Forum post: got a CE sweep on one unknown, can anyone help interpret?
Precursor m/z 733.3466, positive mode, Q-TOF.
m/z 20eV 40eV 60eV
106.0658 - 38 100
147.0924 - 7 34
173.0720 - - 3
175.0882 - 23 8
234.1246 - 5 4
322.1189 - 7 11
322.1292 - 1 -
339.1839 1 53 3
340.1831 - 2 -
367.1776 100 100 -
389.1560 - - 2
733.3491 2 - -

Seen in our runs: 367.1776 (C20H23N4O3+) tops the low-energy scan, 106.0658 (C7H8N+) tops the high-energy scan.
Adduct: [2M+H]+
Fragments: 367.1776 C20H23N4O3+, 322.1189 C18H16N3O3+, 175.0882 C10H11N2O+, 147.0924 C9H11N2+, 106.0658 C7H8N+
Formula: C20H22N4O3
Smiles: c1c(NC(=O)CN2CC(=O)Nc3ccccc3C2)cccc1C(=O)N(C)C
